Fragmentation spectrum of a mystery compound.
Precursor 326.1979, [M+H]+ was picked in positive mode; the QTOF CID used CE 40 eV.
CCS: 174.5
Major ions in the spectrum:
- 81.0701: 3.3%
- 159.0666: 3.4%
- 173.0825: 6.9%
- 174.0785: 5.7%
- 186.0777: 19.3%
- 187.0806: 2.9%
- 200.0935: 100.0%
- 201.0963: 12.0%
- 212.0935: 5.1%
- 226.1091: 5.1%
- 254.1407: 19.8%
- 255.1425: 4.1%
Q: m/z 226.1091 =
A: C12H12N5+
Q: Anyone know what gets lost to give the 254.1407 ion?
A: C4H8O
Q: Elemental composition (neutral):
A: C18H23N5O
Q: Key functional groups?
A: aniline nitrogen; pyrimidine
Q: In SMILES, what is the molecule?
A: c1(N2CCCC(OC3CCC3)CC2)nccc(-c2cnccn2)n1
